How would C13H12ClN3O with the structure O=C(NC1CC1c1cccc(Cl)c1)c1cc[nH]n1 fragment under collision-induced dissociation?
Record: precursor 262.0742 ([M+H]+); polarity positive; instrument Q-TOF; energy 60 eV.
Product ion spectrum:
89.039 6 C7H5+
95.024 100 C4H3N2O+
115.055 45 C9H7+
116.062 29 C9H8+
125.016 10 C7H6Cl+
149.016 2 C9H6Cl+
